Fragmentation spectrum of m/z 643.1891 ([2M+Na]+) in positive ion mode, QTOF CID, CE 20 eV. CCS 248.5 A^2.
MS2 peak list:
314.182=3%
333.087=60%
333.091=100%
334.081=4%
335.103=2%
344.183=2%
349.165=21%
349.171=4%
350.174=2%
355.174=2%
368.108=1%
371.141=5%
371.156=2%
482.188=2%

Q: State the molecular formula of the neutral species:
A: C14H18N2O4S
Q: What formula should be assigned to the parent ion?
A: C28H36N4NaO8S2+
